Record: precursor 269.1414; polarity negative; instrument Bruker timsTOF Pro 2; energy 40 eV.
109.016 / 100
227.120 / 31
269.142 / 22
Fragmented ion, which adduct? [M-H]-
Suggest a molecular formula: C15H18N4O
Lost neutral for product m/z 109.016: C12H16
Putative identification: 4-cyclohexyl-N-(4H-1,2,4-triazol-3-yl)benzamide
Q: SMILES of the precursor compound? O=C(Nc1nnc[nH]1)c1ccc(C2CCCCC2)cc1
